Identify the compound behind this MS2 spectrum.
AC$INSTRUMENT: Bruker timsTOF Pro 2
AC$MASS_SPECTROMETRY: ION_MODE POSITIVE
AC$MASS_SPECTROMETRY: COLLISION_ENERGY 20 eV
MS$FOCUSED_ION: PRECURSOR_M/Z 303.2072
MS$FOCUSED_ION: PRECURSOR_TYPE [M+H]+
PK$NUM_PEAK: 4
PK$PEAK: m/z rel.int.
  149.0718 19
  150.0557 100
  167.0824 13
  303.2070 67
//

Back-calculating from [M+H]+, 303.2072 - 1.0073 yields a neutral mass of 302.1999 Da.
Elemental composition C18H26N2O2 (+1.6 ppm, RDBE 7), picked from 11 formulas within 10 ppm.
Diagnostic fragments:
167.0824 C8H11N2O2+, loss of C10H16
150.0557 C8H8NO2+, loss of C10H19N
149.0718 C8H9N2O+, loss of C10H18O
Proposed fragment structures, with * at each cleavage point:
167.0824 *NC(=O)c1c(C)cc(C)[nH]c1=O
150.0557 *C(=O)c1c(C)cc(C)[nH]c1=O
All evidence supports C18H26N2O2 with the connectivity Cc1cc(C)c(C(=O)NC2CCC3CCCCC3C2)c(=O)[nH]1.
